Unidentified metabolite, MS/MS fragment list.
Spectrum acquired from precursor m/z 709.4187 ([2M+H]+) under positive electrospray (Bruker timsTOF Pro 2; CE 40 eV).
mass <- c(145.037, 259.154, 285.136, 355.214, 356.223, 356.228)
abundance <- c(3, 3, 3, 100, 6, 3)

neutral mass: 354.2056
precursor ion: C40H53N8O4+
fragments: 355.214 C20H27N4O2+, 285.136 C15H17N4O2+, 259.154 C14H19N4O+
formula: C20H26N4O2
rdbe: 10
groups: amide; pyridine
smiles: CC1(CC(=O)NC2CCCCC2NC(=O)c2cnc3cc[nH]c3c2)CC1
